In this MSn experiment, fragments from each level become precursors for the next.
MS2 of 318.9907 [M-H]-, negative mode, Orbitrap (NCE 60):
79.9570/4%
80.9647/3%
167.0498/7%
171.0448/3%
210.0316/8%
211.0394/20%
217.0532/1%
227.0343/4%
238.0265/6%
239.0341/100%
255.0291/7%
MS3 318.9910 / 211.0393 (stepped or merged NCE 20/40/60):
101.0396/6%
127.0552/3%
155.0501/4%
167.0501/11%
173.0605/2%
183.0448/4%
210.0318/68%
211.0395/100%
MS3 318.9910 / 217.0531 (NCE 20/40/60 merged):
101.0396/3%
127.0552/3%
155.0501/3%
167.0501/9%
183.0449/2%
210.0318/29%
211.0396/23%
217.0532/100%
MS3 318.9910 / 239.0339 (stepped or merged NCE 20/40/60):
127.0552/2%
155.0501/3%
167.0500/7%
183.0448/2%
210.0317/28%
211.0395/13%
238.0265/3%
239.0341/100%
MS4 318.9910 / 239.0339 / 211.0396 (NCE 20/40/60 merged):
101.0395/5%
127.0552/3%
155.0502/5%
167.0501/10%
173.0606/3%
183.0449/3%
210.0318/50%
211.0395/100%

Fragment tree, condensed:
C14H7O7S-, minus CO4S gives C13H7O3-
C14H7O7S-, minus O3S gives C14H7O4-, minus CO gives C13H7O3-
Molecular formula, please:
C14H8O7S
Structural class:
Anthracenes / Anthraquinones
Inferred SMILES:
O=C1c2ccccc2C(=O)c2c1cc(S(=O)(=O)O)c(O)c2O
Identity:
3-Alizarinsulfonic acid
